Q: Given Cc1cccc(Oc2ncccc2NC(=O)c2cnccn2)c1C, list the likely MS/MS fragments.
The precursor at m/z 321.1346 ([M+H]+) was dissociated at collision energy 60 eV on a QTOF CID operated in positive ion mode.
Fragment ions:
{77.0385, 97} C6H5+
{79.0291, 100} C4H3N2+
{79.0541, 55} C6H7+
{103.0547, 47} C8H7+
{105.0701, 49} C8H9+
{128.0625, 34}
{143.0848, 10}
{144.0803, 7}
{154.0653, 56} C11H8N+
{155.0728, 22} C11H9N+
{168.0800, 14} C12H10N+
{169.0793, 11}
{182.0590, 16} C12H8NO+
{182.0837, 21} C12H10N2+
{183.0677, 17} C10H7N4+
{195.0923, 7} C13H11N2+
{197.1086, 19} C13H13N2+
{198.0785, 7} C12H10N2O+
{199.0621, 15} C10H7N4O+
{213.1023, 10} C13H13N2O+
Ion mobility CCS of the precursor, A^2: 178.3
